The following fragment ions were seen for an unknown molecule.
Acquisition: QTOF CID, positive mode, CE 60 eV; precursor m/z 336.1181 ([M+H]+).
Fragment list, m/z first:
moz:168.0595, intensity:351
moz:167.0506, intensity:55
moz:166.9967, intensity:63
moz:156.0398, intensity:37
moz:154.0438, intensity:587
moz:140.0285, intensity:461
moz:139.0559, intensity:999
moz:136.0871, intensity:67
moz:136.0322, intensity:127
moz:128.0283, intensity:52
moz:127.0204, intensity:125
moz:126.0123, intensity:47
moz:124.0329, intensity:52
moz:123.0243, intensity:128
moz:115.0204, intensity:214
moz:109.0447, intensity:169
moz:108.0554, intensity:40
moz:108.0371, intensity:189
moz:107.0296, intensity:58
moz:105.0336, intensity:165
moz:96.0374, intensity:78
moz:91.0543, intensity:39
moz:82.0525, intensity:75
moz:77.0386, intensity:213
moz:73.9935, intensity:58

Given [M+H]+, one obtains M = 336.1181 - 1.0073 = 335.1108 Da.
Formula: C16H18FN3O2S, +1.3 ppm, RDBE 9 (one of 68 candidates at 10 ppm).
Interpretation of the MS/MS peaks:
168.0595 C7H10N3S+, loss of C9H9FO2
154.0438 C6H8N3S+, loss of C10H11FO2
139.0559 C8H8FO+, loss of C8H11N3OS
109.0447 C7H6F+, loss of C9H13N3O2S; fluorobenzyl
108.0371 C7H5F+, loss of C9H14N3O2S
105.0336 C7H5O+, loss of C9H14FN3OS; benzoyl
77.0386 C6H5+, loss of C10H14FN3O2S; phenyl
Assign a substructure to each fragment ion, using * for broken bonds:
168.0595 *Sc1nnc2n1CCCCC2
139.0559 *Cc1ccc(C(*)=O)c(F)c1
109.0447 *Cc1ccc(*)c(F)c1
108.0371 *Cc1ccc(*)c(F)c1
So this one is methyl 2-fluoro-4-({5H,6H,7H,8H,9H-[1,2,4]triazolo[4,3-a]azepin-3-ylsulfanyl}methyl)benzoate, C16H18FN3O2S, with SMILES COC(=O)c1ccc(CSc2nnc3n2CCCCC3)cc1F.
